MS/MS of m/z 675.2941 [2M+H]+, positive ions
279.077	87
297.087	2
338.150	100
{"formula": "C19H19N3O3", "groups": "amide; benzene ring", "smiles": "CCN(C)C(=O)c1cccc(OCc2nnc(-c3ccccc3)o2)c1", "name": "N-ethyl-N-methyl-3-[(5-phenyl-1,3,4-oxadiazol-2-yl)methoxy]benzamide", "instrument": "Bruker timsTOF Pro 2", "collision_energy": "40 eV", "ccs": "248.2"}
